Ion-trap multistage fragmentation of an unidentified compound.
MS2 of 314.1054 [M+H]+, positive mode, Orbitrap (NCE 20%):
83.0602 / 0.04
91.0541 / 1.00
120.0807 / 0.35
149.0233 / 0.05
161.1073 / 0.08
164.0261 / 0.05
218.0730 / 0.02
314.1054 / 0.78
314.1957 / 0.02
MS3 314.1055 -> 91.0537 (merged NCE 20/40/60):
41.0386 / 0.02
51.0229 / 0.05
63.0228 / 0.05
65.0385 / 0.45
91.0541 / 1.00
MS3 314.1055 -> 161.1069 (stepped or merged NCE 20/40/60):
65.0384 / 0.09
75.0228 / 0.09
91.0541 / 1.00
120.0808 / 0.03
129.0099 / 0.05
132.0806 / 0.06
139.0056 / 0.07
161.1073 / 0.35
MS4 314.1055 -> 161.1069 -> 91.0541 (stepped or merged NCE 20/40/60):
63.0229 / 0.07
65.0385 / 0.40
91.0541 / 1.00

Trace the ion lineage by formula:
C17H17ClN3O+ -(C10H10ClN3O)-> C7H7+
C17H17ClN3O+ -(C7H4ClNO)-> C10H13N2+ -(C3H6N2)-> C7H7+
formula	C17H16ClN3O
smiles	N#CCCN(Cc1ccccc1)C(=O)Nc1ccc(Cl)cc1
name	1-benzyl-3-(4-chlorophenyl)-1-(2-cyanoethyl)urea
